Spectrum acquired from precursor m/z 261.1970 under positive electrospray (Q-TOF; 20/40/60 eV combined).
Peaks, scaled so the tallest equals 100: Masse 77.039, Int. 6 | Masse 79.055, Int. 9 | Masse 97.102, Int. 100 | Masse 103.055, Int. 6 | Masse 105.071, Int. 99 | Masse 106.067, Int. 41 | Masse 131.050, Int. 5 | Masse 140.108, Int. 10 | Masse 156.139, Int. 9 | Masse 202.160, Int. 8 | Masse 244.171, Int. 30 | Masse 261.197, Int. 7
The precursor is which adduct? [M+H]+. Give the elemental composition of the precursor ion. C16H25N2O+. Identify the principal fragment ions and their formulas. 106.067 C7H8N+, 105.071 C8H9+, 97.102 C7H13+. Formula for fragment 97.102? C7H13+. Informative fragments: 77.039 = phenyl. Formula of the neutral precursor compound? C16H24N2O. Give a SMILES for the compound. NC(CC(=O)NCC1CCCCC1)c1ccccc1.
